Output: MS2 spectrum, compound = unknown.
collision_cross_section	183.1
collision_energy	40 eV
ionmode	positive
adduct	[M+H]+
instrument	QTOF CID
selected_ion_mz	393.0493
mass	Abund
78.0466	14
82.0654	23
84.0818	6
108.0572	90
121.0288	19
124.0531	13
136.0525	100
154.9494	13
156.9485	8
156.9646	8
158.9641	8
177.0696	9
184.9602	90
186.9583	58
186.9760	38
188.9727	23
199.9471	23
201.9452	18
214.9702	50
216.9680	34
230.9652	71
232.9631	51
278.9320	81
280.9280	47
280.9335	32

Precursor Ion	C14H22BrN2O4S+
Formula	C14H21BrN2O4S
Rdbe	5
Groups	methoxy; secondary amine; sulfonamide; benzene ring; piperidine; aryl bromide
Smiles	CNC1CCN(S(=O)(=O)c2cc(Br)c(OC)cc2OC)CC1
